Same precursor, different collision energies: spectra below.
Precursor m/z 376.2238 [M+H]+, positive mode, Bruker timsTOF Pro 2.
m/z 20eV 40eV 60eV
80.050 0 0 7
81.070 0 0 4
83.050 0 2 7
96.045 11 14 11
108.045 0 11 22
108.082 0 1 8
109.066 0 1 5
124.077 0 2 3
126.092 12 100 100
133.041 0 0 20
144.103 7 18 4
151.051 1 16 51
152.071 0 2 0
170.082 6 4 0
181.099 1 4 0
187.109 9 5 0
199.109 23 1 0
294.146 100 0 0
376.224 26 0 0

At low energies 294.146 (C14H20N3O4+) dominates the spectrum; 126.092 (C7H12NO+) does so at high energies.
Formula	C20H29N3O4
Smiles	O=C(O)CC1CCCN(C(=O)NCc2ccc(OC3CCCCC3)nc2)C1
